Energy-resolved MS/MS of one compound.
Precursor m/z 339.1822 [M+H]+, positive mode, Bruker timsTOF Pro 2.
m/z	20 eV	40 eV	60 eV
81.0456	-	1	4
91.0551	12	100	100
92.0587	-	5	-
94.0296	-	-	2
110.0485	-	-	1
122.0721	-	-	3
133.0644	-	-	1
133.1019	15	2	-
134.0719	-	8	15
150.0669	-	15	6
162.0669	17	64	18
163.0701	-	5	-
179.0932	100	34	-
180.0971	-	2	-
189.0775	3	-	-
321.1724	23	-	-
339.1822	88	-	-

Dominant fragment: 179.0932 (C8H11N4O+) at low energy, 91.0551 (C7H7+) at high energy.
1. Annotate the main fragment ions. 321.1724 C19H21N4O+; 179.0932 C8H11N4O+; 162.0669 C8H8N3O+; 150.0669 C7H8N3O+; 134.0719 C7H8N3+; 133.1019 C10H13+; 91.0551 C7H7+
2. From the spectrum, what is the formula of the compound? C19H22N4O2
3. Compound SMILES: C(CC)C(C(=O)NCCc1nnc(-c2ccco2)[nH]1)c1ccccc1
